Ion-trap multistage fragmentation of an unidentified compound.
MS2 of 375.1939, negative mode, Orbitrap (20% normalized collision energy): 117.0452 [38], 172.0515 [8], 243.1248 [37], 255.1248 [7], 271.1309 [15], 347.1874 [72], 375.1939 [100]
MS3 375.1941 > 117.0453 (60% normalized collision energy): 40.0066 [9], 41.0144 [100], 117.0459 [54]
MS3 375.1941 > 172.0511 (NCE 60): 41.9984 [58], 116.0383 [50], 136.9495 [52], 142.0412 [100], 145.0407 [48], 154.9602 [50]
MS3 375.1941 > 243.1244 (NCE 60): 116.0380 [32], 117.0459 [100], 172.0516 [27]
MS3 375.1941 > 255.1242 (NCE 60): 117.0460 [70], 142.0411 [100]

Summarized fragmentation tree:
C21H23N6O- -(C8H8N2)-> C13H15N4O-
Question: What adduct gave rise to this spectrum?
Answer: [M-H]-
Question: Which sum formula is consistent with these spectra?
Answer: C21H24N6O
Question: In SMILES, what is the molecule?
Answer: O=C(NCC1CCN(CCc2ccccc2)C1)c1ccc(-n2cnnn2)cc1
